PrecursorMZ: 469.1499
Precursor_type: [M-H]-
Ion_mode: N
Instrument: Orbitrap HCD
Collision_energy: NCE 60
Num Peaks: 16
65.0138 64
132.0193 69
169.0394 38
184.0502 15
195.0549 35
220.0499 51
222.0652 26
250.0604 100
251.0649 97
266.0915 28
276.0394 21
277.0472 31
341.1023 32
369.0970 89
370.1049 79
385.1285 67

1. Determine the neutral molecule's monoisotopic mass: 470.1590
2. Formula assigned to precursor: C26H21N4O5-
3. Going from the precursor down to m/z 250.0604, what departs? C12H13NO3
4. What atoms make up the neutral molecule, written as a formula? C26H22N4O5
5. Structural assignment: C1(c2c(O)cc(C)oc2=O)=Nc2c(C(=O)Nc3ccccc3)cnn2C(c2ccc(OC)cc2)C1
